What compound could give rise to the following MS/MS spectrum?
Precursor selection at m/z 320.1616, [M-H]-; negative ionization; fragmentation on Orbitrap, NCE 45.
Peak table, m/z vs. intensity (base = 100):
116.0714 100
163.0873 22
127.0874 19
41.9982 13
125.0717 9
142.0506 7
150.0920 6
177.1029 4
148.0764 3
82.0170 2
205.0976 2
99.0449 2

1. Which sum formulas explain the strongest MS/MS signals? 163.0873 C9H11N2O-, 116.0714 C5H10NO2-, 41.9982 CNO-
2. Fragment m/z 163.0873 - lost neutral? C7H11NO3
3. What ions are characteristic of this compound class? 41.9982 = cyanate
4. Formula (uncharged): C16H23N3O4
5. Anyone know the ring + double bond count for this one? 7
6. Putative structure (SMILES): O=C(Cn1nc2c(cc1=O)CCCCC2)NC(C(=O)O)C(C)C
